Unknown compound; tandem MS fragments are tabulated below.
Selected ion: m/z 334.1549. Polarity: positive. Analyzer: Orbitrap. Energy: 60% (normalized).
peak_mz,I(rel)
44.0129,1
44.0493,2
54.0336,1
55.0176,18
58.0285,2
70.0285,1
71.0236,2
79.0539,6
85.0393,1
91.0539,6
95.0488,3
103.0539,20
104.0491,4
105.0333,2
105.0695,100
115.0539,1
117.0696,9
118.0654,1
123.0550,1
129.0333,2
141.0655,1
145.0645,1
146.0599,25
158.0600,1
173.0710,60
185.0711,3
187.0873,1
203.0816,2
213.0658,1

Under [M+H]+, neutral M equals 334.1549 - 1.0073 = 333.1476 Da.
Filtering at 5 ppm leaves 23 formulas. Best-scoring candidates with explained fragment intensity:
C20H19N3O2 -0.3 ppm, 100%
C11H21FN7O2P -0.6 ppm, 99%
C15H20ClN7 +2.3 ppm, 89%
C17H20FN3O3 -3.7 ppm, 100%
C13H16FN9O +4.3 ppm, 98%
Fragment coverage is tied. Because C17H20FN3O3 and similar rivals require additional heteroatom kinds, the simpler C20H19N3O2 is chosen (-0.3 ppm; RDBE 13).
Sub-formulas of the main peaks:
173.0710 C10H9N2O+, loss of C10H11NO
146.0599 C9H8NO+, loss of C11H12N2O
105.0695 C8H9+, loss of C12H11N3O2
104.0491 C7H6N+, loss of C13H14N2O2
103.0539 C8H7+, loss of C12H13N3O2
91.0539 C7H7+, loss of C13H13N3O2; benzyl/tropylium
79.0539 C6H7+, loss of C14H13N3O2
55.0176 C3H3O+, loss of C17H17N3O
Q: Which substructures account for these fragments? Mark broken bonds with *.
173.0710 *n1cnc(-c2ccccc2)cc1=O
146.0599 *C(=O)NC(C)c1ccccc1
105.0695 *C(C)c1ccccc1
104.0491 *NC(*)c1ccccc1
The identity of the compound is CC(NC(=O)Cn1cnc(-c2ccccc2)cc1=O)c1ccccc1, formula C20H19N3O2.
